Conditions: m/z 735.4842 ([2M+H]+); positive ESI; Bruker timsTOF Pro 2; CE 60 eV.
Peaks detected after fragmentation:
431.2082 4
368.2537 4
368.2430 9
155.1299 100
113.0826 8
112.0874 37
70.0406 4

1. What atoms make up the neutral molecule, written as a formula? C21H29N5O
2. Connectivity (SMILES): CC(C)n1cnnc1CN(C)C(=O)NC1C2CCC1Cc1ccccc1C2
